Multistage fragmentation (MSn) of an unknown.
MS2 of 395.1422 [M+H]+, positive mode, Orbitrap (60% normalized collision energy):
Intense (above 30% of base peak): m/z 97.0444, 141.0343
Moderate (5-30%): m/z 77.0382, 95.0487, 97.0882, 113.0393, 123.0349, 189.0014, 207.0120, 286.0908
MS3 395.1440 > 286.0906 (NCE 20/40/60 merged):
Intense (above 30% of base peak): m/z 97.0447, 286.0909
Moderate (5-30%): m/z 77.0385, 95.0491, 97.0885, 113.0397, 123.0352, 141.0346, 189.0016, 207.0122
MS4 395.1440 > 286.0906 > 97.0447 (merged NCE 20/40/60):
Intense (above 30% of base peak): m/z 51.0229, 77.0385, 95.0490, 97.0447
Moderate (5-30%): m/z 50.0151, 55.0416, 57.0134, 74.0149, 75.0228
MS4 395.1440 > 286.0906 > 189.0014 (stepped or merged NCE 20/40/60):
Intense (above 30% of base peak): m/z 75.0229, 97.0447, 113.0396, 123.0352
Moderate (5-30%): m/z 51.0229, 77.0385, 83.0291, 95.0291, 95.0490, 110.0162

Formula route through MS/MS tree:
C19H24FN2O4S+ -(C6H7NO)-> C13H17FNO3S+ -(C7H11NO3S)-> C6H6F+
C19H24FN2O4S+ -(C6H7NO)-> C13H17FNO3S+ -(C6H11N)-> C7H6FO3S+
Best-fit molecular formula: C19H23FN2O4S. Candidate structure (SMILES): COc1ccc(F)cc1S(=O)(=O)N1CCC(COc2ncccc2C)CC1.
